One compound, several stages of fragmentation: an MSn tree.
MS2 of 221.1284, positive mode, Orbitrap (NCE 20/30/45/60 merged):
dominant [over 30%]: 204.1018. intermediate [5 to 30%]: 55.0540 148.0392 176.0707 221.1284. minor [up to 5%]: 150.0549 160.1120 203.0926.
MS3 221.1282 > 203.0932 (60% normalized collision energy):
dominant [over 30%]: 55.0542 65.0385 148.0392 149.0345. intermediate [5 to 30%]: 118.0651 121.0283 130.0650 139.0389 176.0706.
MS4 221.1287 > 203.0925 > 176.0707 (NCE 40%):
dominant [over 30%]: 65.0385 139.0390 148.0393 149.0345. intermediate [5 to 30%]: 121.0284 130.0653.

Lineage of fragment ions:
C12H17N2O2+ -(H4N)-> C12H13NO2+ -(C2H3)-> C10H10NO2+
1. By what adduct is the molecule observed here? [M+H]+
2. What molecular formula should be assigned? C12H16N2O2
3. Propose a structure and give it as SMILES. NC1CCN(c2ccc(C(=O)O)cc2)CC1
